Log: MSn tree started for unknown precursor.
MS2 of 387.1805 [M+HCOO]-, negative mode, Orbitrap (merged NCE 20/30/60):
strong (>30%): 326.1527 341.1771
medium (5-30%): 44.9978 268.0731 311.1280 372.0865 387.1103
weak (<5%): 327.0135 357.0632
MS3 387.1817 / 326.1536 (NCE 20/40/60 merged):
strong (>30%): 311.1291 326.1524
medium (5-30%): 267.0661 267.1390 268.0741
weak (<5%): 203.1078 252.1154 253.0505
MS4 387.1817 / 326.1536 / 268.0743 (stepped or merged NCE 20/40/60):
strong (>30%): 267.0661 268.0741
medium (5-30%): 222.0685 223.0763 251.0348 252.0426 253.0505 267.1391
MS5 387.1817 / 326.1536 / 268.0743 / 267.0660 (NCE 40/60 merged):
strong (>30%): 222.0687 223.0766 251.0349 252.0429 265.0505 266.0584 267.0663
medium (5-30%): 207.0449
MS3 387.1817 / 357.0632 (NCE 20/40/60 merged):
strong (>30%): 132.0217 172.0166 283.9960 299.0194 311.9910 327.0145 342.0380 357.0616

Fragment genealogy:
C22H27O6-, minus C2H5O2 gives C20H22O4-, minus C4H10 gives C16H12O4-, minus H gives C16H11O4-
formula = C21H26O4
class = Lipids and lipid-like molecules > Steroids and steroid derivatives
smiles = COc1c(C(C)C)cc(O)c2c1CCC1C3=C(CCC21C)C(=O)OC3
name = Neotriptophenolide
